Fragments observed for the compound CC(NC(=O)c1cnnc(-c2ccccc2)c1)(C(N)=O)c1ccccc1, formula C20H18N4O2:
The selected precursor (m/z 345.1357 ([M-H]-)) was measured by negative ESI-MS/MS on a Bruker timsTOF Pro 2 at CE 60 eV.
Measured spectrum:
      m/z rel. int. assignment
  115.054       100     C9H7-
  127.055        71
  101.038        43     C8H5-
  215.084        31
  143.050        28
  140.051        26   C10H6N-
  231.111        23
  157.055        23
